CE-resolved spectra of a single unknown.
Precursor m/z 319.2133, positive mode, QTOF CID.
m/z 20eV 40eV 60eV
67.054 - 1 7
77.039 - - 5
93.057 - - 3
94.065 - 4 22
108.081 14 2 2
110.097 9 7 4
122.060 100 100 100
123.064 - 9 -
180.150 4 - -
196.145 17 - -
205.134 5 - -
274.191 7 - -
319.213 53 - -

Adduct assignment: [M+H]+
List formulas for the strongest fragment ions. 196.145 C10H18N3O+; 122.060 C7H8NO+; 108.081 C7H10N+; 94.065 C6H8N+
Candidate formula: C17H26N4O2
What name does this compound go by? 1-[1-(1,5-dimethyl-1H-pyrrole-2-carbonyl)piperidin-4-yl]pyrrolidine-2-carboxamide
Tentative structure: Cc1ccc(C(=O)N2CCC(N3CCCC3C(N)=O)CC2)n1C
